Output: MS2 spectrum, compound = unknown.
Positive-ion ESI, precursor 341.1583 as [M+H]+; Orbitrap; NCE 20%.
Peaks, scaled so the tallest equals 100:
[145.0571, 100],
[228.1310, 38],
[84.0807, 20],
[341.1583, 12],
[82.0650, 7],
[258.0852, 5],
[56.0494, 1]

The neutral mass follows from [M+H]+ as 341.1583 - 1.0073 = 340.1510 Da.
Taking C16H19F3N4O from the 26 candidates at 5 ppm (-0.2 ppm error, RDBE 8).
Proposed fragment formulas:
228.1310 C11H16F2N3+, loss of C5H4FNO
145.0571 C6H7F2N2+, loss of C10H13FN2O
84.0807 C5H10N+, loss of C11H10F3N3O; tetrahydropyridinium (piperidine type)
82.0650 C5H8N+, loss of C11H12F3N3O
Fragment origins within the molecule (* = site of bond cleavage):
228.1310 *C1CCN(Cc2cnn(CC(F)F)c2)CC1
145.0571 *Cc1cnn(CC(F)F)c1
84.0807 *C1CCN(*)CC1
82.0650 *C1CCN(*)CC1
The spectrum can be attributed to 2-[(1-{[1-(2,2-difluoroethyl)-1H-pyrazol-4-yl]methyl}piperidin-4-yl)oxy]-3-fluoropyridine, C16H19F3N4O, Fc1cccnc1OC1CCN(Cc2cnn(CC(F)F)c2)CC1.
